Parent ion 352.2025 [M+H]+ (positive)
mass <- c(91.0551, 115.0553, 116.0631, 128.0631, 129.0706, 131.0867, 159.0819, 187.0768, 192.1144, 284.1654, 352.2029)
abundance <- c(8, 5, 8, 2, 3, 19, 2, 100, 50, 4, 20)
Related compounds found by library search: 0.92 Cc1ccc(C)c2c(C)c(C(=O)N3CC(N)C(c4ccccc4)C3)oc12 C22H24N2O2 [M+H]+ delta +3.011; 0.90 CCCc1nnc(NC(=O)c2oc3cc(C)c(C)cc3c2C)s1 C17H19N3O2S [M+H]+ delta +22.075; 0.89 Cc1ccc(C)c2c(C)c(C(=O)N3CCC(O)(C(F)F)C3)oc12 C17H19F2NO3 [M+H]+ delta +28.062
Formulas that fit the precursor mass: C14H25N9S (-0.4 ppm), C12H27FN7O2P (+1.2 ppm), C21H25N3O2 (+1.6 ppm), C15H30ClN3O4 (+7.8 ppm), C11H29N9S2 (-10.0 ppm); 34 CHNOPSFCl formulas within 10 ppm
So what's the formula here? C21H25N3O2
Does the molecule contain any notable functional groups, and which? amide; benzene ring; piperidine; furan; pyrazole
What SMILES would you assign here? Cc1ccc(C)c2c(C)c(C(=O)N3CCC(Cn4cccn4)CC3)oc12
Instrument: Bruker timsTOF Pro 2
Which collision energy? stepped 20/40/60 eV
CCS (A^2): 185.7
